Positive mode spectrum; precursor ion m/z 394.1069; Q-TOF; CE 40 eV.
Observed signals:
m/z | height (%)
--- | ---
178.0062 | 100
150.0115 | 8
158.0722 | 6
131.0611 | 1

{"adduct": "[M+H]+", "formula": "C20H16ClN5O2", "smiles": "Cc1onc(-c2ccccc2Cl)c1C(=O)NCc1ncnn1-c1ccccc1"}
